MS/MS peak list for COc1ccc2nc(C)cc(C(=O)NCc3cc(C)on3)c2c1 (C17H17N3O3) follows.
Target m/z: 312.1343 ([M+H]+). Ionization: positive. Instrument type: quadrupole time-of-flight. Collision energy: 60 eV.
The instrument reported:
above 30% of base peak: 158.061 [C10H8NO+],173.084 [C11H11NO+]
5-30%: 130.066 [C9H8N+]
below 5%: 103.055,144.081 [C10H10N+],156.068 [C10H8N2+],172.076 [C11H10NO+],199.088 [C12H11N2O+]
CCS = 174.2
